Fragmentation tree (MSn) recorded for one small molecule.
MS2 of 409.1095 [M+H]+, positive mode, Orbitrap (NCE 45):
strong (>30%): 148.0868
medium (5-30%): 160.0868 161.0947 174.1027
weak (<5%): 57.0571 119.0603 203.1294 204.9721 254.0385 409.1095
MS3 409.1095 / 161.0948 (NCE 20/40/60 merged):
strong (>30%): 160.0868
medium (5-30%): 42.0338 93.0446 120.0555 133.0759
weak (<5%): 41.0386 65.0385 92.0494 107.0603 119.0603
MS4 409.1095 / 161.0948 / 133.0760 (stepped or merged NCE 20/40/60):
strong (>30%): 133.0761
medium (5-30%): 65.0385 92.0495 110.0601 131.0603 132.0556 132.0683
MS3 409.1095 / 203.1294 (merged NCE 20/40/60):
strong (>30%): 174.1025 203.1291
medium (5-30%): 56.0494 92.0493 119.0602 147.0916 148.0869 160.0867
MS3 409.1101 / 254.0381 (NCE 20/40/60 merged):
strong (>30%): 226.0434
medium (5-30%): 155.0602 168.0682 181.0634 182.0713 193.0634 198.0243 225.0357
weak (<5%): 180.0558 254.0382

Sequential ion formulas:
C18H22ClN4O3S+, minus C9H11ClNO3S gives C9H11N3+, minus CH2N gives C8H9N2+
C18H22ClN4O3S+, minus C7H7ClO3S gives C11H15N4+
Formula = C18H21ClN4O3S
Smiles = COc1ccc(S(=O)(=O)N(C)C2CN(c3ccc(C4CC4)nn3)C2)cc1Cl
